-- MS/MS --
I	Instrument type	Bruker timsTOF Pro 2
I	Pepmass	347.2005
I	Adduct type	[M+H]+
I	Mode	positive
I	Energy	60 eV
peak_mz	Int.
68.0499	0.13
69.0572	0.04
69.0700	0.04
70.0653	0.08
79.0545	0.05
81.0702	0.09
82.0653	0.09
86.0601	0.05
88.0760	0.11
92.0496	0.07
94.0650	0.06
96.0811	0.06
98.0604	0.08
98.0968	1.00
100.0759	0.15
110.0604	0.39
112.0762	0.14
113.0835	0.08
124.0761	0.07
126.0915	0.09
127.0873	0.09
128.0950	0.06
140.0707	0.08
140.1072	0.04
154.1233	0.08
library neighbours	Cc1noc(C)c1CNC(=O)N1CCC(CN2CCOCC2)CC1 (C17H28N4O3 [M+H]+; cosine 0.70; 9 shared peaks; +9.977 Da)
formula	C16H30N2O4S
fragments	112.0762 C6H10NO+; 110.0604 C6H8NO+; 100.0759 C5H10NO+; 98.0968 C6H12N+; 88.0760 C4H10NO+; 82.0653 C5H8N+; 81.0702 C6H9+; 68.0499 C4H6N+
smiles	CCC1CN(C(=O)CS(=O)(=O)CC(C)C)CC1N1CCOCC1
